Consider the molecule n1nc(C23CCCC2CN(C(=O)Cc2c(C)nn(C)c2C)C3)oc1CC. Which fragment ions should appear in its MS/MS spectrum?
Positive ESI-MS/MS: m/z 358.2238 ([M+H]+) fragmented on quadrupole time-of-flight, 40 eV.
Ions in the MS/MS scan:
peak_list <- data.frame(mz_array = c(123.092, 208.145, 151.088, 165.103, 179.118, 358.224),
  intensity_array = c(100, 21, 7, 5, 4, 4),
  annotation = c("C7H11N2+", "C11H18N3O+", "C8H11N2O+", "C9H13N2O+", "C10H15N2O+", "C19H28N5O2+"))
CCS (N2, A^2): 184.0
